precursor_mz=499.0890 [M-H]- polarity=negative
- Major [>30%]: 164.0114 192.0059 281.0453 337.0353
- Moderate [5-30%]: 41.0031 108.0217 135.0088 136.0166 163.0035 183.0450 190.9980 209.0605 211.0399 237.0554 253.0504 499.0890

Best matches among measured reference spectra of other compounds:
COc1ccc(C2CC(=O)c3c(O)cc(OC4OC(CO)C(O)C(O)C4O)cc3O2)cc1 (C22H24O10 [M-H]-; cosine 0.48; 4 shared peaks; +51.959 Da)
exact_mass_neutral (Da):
500.0955
Best-fit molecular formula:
C24H20O12
Compound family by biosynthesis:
Shikimates and Phenylpropanoids; Coumarins
Which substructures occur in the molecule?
phenol, alcohol, glycoside, benzene ring
Any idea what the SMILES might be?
O=c1ccc2ccc(Oc3cc4cc(O)c(OC5OC(CO)C(O)C(O)C5O)cc4oc3=O)cc2o1
Exam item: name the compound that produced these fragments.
demethyldaphnoretin-7-O-glucoside
Taxa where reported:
Daphne oleoides
Instrument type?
Orbitrap ID-X, MSn scans merged into one pseudo-MS2
CE:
stepped or merged NCE 20/40/45/60
